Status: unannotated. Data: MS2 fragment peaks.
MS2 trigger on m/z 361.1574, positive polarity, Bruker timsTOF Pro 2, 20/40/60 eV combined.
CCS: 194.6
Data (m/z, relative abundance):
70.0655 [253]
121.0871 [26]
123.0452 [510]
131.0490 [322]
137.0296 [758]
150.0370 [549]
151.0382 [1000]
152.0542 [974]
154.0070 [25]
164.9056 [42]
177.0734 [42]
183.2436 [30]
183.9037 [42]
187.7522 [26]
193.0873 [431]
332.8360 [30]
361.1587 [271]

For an [M+H]+ ion, the uncharged species has mass 361.1574 - 1.0073 = 360.1501 Da.
A 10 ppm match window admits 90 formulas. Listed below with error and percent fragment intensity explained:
C16H22F2N2O5 +1.2 ppm, 97%
C11H20N8O6 -1.3 ppm, 96%
C19H24N2O3S -1.8 ppm, 97%
C12H24N8OS2 -3.7 ppm, 96%
Coverage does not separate C19H24N2O3S from C16H22F2N2O5; the formula is C19H24N2O3S (-1.8 ppm, RDBE 9).
Top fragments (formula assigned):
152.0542 C8H10NS+, loss of C11H15NO3
150.0370 C8H8NS+, loss of C11H17NO3
137.0296 C7H7NS+, loss of C12H18NO3
131.0490 C9H7O+, loss of C10H18N2O2S
Answer: N-cyclopropyl-3-({[2-(propan-2-yloxy)phenyl]methyl}amino)benzene-1-sulfonamide; C19H24N2O3S; CC(C)Oc1ccccc1CNc1cccc(S(=O)(=O)NC2CC2)c1
